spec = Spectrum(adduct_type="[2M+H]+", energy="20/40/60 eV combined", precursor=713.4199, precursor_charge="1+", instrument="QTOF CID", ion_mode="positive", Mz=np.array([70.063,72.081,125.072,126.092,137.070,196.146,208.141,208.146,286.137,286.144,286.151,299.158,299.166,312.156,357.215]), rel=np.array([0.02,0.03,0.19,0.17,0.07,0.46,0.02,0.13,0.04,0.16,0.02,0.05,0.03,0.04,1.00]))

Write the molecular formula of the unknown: C17H24N8O
Give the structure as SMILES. CCN1CCOC(CNc2ncnc3c2cnn3C)C1c1cncn1C
